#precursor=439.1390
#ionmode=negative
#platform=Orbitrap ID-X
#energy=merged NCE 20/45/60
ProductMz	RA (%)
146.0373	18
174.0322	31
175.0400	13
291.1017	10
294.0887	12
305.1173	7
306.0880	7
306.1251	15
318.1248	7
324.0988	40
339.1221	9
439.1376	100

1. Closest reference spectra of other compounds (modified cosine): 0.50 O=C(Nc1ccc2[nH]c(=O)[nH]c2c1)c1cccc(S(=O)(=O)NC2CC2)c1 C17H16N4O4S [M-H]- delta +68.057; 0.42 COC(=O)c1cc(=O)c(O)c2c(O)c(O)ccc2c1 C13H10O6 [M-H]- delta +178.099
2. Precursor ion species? [M-H]-
3. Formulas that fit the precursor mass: C13H26ClFN10S2 (+1.6 ppm), C26H21FN4S (-1.9 ppm), C24H24O8 (-1.9 ppm), C11H22F5N8O3P (-2.2 ppm); 126 CHNOPSFCl formulas within 5 ppm
4. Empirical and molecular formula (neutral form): C24H24O8
5. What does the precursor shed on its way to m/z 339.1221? C4H4O3
6. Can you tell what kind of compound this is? Phenylpropanoids and polyketides > Depsides and depsidones
7. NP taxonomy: Polyketides / Aromatic polyketides
8. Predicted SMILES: CC=C(C)c1cc(OC)c(C)c2c1Oc1c(CO)c(O)cc(C(C)=CC(=O)O)c1C(=O)O2
9. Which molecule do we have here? Auranticin A
10. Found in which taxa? Pycnidiophora aurantiaca
